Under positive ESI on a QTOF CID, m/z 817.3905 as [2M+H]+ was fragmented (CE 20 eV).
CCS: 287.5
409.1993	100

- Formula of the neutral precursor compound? C21H24N6O3
- What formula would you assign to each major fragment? 409.1993 C21H25N6O3+
- Rings/DBs: 13
